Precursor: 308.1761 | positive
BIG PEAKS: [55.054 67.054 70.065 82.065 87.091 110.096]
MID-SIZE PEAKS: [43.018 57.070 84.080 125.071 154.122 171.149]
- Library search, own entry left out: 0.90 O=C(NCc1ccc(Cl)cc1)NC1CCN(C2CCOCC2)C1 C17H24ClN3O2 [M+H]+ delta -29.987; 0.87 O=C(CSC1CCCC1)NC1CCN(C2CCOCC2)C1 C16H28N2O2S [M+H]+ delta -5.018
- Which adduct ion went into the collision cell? [M+H]+
- Candidate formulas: C19H21N3O (+1.2 ppm), C16H22FN3O2 (-2.5 ppm), C11H25N5O3S (+3.3 ppm); 9 CHNOPSFCl formulas within 5 ppm
- Write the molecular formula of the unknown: C16H22FN3O2
- Determine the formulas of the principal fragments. 171.149 C9H19N2O+, 110.096 C7H12N+, 87.091 C4H11N2+, 82.065 C5H8N+, 70.065 C4H8N+, 67.054 C5H7+, 57.070 C4H9+, 55.054 C4H7+
- Which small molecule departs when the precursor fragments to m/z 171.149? C7H4FNO
- Please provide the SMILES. O=C(Nc1ccccc1F)NC1CCN(C2CCOCC2)C1
- Instrument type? Orbitrap ID-X
- CE: NCE 60
